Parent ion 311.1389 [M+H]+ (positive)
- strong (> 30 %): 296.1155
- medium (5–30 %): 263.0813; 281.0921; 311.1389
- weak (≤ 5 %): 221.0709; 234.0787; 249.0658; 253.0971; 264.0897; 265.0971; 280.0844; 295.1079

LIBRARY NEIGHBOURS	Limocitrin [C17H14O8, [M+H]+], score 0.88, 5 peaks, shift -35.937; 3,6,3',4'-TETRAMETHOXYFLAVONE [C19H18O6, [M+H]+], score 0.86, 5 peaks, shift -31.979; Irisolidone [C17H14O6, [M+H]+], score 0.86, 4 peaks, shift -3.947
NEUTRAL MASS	310.1317
FORMULA	C18H18N2O3
FRAGMENTS	296.1155 C17H16N2O3+, 281.0921 C16H13N2O3+, 263.0813 C16H11N2O2+
NEUTRAL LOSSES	CH3 (a methyl radical) to 296.1155
SMILES	COc1ccc(-c2ccnc3c(OC)ccc(N)c23)cc1OC
NAME	4-(3,4-dimethoxyphenyl)-8-methoxy-5-quinolinylamine
INSTRUMENT	Orbitrap ID-X
COLLISION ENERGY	NCE 45%
